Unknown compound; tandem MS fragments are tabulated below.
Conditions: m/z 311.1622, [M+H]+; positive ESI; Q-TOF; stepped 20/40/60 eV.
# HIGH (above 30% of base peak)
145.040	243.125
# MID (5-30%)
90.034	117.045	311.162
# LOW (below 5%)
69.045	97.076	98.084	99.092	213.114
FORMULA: C16H18N6O
SMILES: CN1CCN(C(=O)c2ccc3[nH]ncc3c2)CC1c1ncc[nH]1
